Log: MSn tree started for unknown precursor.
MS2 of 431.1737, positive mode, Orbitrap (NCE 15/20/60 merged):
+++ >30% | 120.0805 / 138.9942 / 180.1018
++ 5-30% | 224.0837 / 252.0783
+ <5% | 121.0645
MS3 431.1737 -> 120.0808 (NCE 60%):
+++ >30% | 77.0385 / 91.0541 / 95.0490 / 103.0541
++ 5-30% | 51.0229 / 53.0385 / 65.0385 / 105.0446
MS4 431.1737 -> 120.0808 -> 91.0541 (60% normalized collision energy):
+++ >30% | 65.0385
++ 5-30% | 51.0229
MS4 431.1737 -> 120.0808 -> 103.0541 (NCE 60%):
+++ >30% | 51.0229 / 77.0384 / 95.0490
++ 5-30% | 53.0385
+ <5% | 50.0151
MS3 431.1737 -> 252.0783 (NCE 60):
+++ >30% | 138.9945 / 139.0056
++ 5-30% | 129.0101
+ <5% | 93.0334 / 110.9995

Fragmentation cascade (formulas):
C23H28ClN2O4+ -(C15H18ClNO4)-> C8H10N+ -(CH3N)-> C7H7+
C23H28ClN2O4+ -(C15H18ClNO4)-> C8H10N+ -(H3N)-> C8H7+
C23H28ClN2O4+ -(C10H13NO2)-> C13H15ClNO2+
{"adduct": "[M+H]+", "formula": "C23H27ClN2O4", "name": "methyl N-((4-chlorophenyl)carbonyl)leucylphenylalaninate", "smiles": "c1(Cl)ccc(C(=O)NC(CC(C)C)C(=O)NC(Cc2ccccc2)C(=O)OC)cc1"}
